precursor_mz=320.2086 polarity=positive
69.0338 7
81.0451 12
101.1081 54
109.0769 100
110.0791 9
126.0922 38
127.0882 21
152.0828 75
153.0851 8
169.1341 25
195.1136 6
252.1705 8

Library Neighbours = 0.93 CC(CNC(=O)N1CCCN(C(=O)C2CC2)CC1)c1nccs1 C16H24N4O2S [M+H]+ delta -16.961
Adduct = [M+H]+
Formula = C16H25N5O2
Smiles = O=C(NCCCn1cccn1)N1CCCN(C(=O)C2CC2)CC1
Instrument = Bruker timsTOF Pro 2
Collision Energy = 40 eV
Ccs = 170.6
